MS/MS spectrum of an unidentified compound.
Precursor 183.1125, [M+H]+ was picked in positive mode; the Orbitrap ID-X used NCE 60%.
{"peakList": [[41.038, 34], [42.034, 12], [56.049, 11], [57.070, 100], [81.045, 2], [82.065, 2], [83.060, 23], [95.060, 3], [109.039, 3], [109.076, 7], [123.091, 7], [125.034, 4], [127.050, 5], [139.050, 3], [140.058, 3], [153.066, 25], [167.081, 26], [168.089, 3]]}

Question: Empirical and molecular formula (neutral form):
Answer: C9H14N2O2
Question: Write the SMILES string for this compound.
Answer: Cn1nc(C(C)(C)C)cc1C(=O)O
